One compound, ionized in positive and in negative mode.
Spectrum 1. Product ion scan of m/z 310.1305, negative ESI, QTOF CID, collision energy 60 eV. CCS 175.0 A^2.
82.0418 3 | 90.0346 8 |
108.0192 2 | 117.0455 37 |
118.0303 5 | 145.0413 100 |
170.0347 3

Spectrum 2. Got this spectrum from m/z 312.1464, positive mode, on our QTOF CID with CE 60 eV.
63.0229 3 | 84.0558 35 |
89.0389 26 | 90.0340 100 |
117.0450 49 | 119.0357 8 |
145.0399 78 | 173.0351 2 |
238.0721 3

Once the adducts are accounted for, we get 311.1378 from 310.1305 as [M-H]-, 311.1391 from 312.1464 as [M+H]+.
1. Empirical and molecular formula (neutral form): C16H17N5O2
2. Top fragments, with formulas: from the [M-H]- precursor, 145.0413 C8H5N2O-; 117.0455 C7H5N2-; 90.0346 C6H4N-
3. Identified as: N-[1-(butan-2-yl)-1H-pyrazol-5-yl]-4-oxo-1,4-dihydrocinnoline-3-carboxamide
4. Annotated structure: c12ccccc1c(=O)c(C(=O)Nc1ccnn1C(C)CC)n[nH]2
